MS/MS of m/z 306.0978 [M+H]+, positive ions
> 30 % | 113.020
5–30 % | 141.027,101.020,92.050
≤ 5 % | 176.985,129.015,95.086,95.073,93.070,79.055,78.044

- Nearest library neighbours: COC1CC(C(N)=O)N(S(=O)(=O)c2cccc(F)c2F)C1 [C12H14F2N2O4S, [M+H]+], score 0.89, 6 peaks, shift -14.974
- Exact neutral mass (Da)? 305.0897
- Which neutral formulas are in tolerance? C15H15NO6 (+1.9 ppm), C13H17F2NO3S (+2.6 ppm), C8H13ClFN9O (-3.4 ppm), C7H18F2N5O2PS (+6.0 ppm), C8H15F4N5OS (-9.2 ppm); 46 CHNOPSFCl formulas within 10 ppm
- Which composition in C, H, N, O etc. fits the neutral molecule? C13H17F2NO3S
- Label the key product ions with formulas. 113.020 C6H3F2+
- Ring/double-bond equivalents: 5
- Top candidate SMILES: CC1CC(CNS(=O)(=O)c2cc(F)ccc2F)CCO1
- Compound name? 2,5-difluoro-N-[(2-methyloxan-4-yl)methyl]benzene-1-sulfonamide
- Instrument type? Bruker timsTOF Pro 2
- Collision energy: 60 eV
- Collision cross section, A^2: 159.8
